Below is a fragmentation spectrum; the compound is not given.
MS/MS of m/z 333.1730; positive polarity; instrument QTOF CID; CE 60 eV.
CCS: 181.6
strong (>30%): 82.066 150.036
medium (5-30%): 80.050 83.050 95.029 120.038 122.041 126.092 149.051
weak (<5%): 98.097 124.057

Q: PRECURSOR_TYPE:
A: [M+H]+
Q: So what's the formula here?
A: C17H21FN4O2
Q: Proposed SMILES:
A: Cc1nc(C(NC(=O)CC2CCNCC2)c2ccccc2F)no1
